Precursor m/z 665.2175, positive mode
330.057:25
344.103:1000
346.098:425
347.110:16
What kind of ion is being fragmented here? [2M+Na]+
Mass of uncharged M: 321.1132
Formula: C17H20ClNO3
Unsaturation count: 8
MS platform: Bruker timsTOF Pro 2
Which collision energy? 60 eV
CCS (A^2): 254.7
